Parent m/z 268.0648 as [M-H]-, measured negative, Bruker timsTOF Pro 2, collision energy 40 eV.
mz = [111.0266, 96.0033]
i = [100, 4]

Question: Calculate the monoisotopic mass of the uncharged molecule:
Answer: 269.0722
Question: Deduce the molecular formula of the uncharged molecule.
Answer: C12H15NO4S
Question: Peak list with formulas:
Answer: 111.0266 C6H7S-; 96.0033 C5H4S-
Question: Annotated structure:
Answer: c1(CC)ccc(C(=O)N2CCOC(C(=O)O)C2)s1
